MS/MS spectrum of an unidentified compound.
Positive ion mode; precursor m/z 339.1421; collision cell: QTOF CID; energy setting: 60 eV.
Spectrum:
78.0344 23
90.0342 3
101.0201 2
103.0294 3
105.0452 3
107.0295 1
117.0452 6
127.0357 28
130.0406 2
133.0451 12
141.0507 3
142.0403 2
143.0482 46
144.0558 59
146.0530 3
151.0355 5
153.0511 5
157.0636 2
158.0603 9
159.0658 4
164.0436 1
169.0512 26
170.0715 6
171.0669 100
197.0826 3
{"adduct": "[M+H]+", "precursor_ion": "C19H17F2N4+", "formula": "C19H16F2N4", "groups": "nitrile, benzene ring, pyridine, piperidine, imidazole, aryl fluoride", "smiles": "N#Cc1c(N2CCC(c3ccc(F)c(F)c3)CC2)nc2ccccn12"}
